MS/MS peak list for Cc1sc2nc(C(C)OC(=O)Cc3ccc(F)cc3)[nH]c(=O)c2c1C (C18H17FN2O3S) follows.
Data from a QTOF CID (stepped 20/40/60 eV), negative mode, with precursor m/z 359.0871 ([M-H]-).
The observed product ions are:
179.0286 31 C8H7N2OS-
205.0448 6
223.0554 100
